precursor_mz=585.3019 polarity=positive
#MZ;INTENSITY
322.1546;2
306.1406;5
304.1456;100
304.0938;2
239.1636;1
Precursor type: [2M+Na]+. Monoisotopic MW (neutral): 281.1562. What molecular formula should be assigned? C14H23N3OS. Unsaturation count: 5. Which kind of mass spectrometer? Bruker timsTOF Pro 2. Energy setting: 40 eV. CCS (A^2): 252.0.
